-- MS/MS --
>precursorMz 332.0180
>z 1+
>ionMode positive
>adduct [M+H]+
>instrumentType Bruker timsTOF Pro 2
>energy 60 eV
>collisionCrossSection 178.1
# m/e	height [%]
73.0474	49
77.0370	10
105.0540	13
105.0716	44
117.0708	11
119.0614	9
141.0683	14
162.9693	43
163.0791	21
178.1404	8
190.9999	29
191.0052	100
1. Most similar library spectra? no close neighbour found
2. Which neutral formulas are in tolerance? C11H8ClF2N5OS (+0.3 ppm), C13H14ClNO3S2 (+1.1 ppm), C10H15ClFNO4S2 (-2.4 ppm), C11H11ClN3O5P (-5.3 ppm); 95 CHNOPSFCl formulas within 10 ppm
3. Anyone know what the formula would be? C13H14ClNO3S2
4. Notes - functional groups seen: methoxy; sulfonamide; benzene ring; thiophene; aryl chloride
5. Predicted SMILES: COc1ccccc1CCNS(=O)(=O)c1ccc(Cl)s1
